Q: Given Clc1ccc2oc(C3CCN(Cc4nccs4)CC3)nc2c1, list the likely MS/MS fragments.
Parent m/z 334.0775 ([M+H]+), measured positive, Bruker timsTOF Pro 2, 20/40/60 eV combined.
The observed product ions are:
+++ [over 30%]: 96.0814 [C6H10N+] 206.0375 249.0798 [C13H14ClN2O+] 334.0783 [C16H17ClN3OS+] | + [up to 5%]: 143.0736 [C10H9N+] 166.0064 171.0686 191.0141 194.0375
CCS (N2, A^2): 181.9
